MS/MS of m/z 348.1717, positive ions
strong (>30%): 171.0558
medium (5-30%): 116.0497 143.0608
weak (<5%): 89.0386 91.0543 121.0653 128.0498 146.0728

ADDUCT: [M+H]+
CANDIDATE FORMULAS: C15H27Cl2N5 (+0.2 ppm), C16H24F3N3S (+0.3 ppm), C10H26FN5O5S (+1.6 ppm), C21H21N3O2 (+3.0 ppm), C10H21N9O5 (-6.2 ppm); 51 CHNOPSFCl formulas within 10 ppm
FORMULA: C21H21N3O2
PRECURSOR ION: C21H22N3O2+
FRAGMENTS: 171.0558 C10H7N2O+, 143.0608 C9H7N2+, 128.0498 C9H6N+, 116.0497 C8H6N+
SMILES: COc1ccc(C2CCCN2C(=O)Nc2cccc3cnccc23)cc1
INSTRUMENT: Bruker timsTOF Pro 2
COLLISION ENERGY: 60 eV
CCS: 186.2
